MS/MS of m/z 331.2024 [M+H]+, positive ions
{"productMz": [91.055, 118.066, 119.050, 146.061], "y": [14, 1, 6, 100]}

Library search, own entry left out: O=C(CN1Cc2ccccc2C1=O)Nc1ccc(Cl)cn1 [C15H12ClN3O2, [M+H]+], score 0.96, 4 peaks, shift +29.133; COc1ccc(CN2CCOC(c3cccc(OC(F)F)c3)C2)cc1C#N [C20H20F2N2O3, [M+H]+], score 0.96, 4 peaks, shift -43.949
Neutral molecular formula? C19H26N2O3
Which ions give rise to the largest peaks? 146.061 C9H8NO+; 119.050 C8H7O+; 91.055 C7H7+
Telltale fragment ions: 91.055 = benzyl/tropylium
What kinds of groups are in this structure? methoxy, tertiary amine, nitrile, benzene ring, morpholine
Translate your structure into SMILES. C1CN(Cc2ccc(OC)c(C#N)c2)C(C2CCCC2OC)CO1
Instrument: Bruker timsTOF Pro 2
Energy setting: 40 eV
CCS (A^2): 182.2
